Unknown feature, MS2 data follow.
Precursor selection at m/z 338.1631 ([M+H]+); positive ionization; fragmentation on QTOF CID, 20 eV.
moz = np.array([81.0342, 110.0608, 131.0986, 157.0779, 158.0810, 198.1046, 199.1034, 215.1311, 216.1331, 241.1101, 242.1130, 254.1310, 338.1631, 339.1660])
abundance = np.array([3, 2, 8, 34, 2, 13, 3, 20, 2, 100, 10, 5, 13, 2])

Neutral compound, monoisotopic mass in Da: 337.1550. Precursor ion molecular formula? C15H21FN5O3+. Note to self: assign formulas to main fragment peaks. 241.1101 C10H14FN4O2+, 215.1311 C9H16FN4O+, 198.1046 C9H13FN3O+, 157.0779 C7H10FN2O+, 131.0986 C6H12FN2+. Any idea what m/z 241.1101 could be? C10H14FN4O2+. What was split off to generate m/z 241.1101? C5H7NO. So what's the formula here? C15H20FN5O3. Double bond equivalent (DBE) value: 8. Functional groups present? tertiary amine, urea, pyrrolidine, furan. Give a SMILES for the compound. Cc1nc(CN2CC(F)CC2CNC(=O)NCc2ccco2)no1.
